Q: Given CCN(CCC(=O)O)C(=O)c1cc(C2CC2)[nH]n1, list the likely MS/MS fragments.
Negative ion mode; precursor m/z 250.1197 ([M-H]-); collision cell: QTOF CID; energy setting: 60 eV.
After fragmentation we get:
178.0988  11 C9H12N3O-
107.0609  100 C6H7N2-
91.0307  60 C5H3N2-
65.0136  61 C3HN2-
64.0061  11
